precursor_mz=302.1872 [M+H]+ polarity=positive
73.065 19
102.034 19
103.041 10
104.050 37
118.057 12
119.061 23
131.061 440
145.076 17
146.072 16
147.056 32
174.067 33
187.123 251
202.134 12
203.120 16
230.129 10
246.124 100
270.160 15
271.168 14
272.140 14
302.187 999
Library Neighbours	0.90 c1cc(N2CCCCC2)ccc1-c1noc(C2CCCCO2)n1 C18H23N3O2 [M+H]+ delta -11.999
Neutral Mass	301.1790
Candidate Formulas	C12H26F3N3S (-0.1 ppm), C17H23N3O2 (+3.0 ppm), C12H24ClN7 (+5.8 ppm), C12H21F2N7 (-9.1 ppm); 16 CHNOPSFCl formulas within 10 ppm
Formula	C17H23N3O2
Smiles	CC(C)(OC)c1nc(-c2ccc(N3CCCCC3)cc2)no1
Instrument	Bruker timsTOF Pro 2
Collision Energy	20/40/60 eV combined
Ccs	183.3
